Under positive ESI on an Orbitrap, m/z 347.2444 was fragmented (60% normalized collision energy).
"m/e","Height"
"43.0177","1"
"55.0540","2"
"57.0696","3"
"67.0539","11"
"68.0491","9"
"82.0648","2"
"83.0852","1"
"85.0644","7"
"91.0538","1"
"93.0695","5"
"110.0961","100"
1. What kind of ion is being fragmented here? [M+H]+
2. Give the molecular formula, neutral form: C19H30N4O2
3. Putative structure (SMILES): CC(C)(C)c1cn(C2CC3CCC(C2)N3C(=O)C2CCOCC2)nn1
